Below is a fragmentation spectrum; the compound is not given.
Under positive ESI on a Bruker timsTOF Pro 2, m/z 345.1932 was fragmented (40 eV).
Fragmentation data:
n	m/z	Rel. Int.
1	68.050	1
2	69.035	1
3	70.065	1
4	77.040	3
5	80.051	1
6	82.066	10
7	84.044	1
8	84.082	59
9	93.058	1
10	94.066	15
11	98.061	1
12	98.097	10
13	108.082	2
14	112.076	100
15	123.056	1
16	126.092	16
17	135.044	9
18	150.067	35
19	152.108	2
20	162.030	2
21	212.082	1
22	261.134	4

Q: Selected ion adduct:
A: [M+H]+
Q: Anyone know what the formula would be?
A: C18H24N4O3
Q: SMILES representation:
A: COc1ncccc1-c1noc(C2CCN(C(=O)C(C)(C)C)CC2)n1
